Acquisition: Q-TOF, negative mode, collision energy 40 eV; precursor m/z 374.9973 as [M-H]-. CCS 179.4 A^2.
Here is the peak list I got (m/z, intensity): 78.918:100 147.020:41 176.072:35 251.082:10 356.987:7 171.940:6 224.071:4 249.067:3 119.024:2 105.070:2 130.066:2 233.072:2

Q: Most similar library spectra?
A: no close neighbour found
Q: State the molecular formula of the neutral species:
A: C16H13BrN2O4
Q: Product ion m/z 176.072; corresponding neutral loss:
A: C6H2BrNO2
Q: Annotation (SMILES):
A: O=C(O)C1Cc2ccccc2CN1C(=O)c1c[nH]c(=O)c(Br)c1
